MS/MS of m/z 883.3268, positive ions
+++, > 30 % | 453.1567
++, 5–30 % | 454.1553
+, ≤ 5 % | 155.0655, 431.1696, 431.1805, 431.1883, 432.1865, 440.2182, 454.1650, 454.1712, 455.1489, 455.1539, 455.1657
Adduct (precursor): [2M+Na]+. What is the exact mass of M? 430.1675. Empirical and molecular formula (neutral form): C21H26N4O4S. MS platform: Bruker timsTOF Pro 2. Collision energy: 40 eV. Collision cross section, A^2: 284.2.
